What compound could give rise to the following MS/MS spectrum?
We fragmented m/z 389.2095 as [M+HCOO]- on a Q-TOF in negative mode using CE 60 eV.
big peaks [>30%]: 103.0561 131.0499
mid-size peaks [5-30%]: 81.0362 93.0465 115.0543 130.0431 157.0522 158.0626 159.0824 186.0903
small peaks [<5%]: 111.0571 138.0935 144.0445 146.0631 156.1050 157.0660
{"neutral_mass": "344.2100", "fragments": "159.0824 C11H11O-; 158.0626 C10H8NO-; 131.0499 C9H7O-; 130.0431 C9H6O-; 115.0543 C9H7-; 103.0561 C8H7-; 93.0465 C5H5N2-; 81.0362 C5H5O-", "formula": "C20H28N2O3", "groups": "amide; benzene ring", "name": "N-cyclopropyl-2-[3-(oxan-2-yl)propanamido]-3-phenylpropanamide", "smiles": "O=C(CCC1CCCCO1)NC(Cc1ccccc1)C(=O)NC1CC1"}
